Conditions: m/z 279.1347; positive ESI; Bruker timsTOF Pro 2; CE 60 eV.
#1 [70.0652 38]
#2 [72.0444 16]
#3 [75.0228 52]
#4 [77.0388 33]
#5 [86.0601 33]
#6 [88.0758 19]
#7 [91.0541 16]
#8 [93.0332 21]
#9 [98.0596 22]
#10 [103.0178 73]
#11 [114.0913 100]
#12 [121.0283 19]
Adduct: [M+H]+
Neutral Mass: 278.1267
Formula: C14H18N2O4
Fragments: 114.0913 C6H12NO+; 103.0178 C7H3O+; 98.0596 C5H8NO+; 93.0332 C6H5O+; 86.0601 C4H8NO+; 77.0388 C6H5+; 75.0228 C6H3+; 70.0652 C4H8N+
Groups: amide, benzene ring, morpholine
Smiles: CC(Oc1ccc(C(N)=O)cc1)C(=O)N1CCOCC1
Name: 4-{[1-(morpholin-4-yl)-1-oxopropan-2-yl]oxy}benzamide
